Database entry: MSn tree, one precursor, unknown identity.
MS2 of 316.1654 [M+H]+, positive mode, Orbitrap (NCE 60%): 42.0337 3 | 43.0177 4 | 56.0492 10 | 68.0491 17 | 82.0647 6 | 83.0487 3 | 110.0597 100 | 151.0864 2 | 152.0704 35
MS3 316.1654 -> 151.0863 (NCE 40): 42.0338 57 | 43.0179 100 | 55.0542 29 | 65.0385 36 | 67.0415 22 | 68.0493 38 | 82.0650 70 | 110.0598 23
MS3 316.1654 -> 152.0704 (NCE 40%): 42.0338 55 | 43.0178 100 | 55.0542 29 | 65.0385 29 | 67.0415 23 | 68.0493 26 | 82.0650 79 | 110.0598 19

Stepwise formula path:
C17H22N3O3+ -(C9H11NO2)-> C8H11N2O+
C17H22N3O3+ -(C9H12N2O)-> C8H10NO2+
FORMULA	C17H21N3O3
SMILES	Cc1cc(OC2CN(C(=O)CCc3c(C)noc3C)C2)ccn1
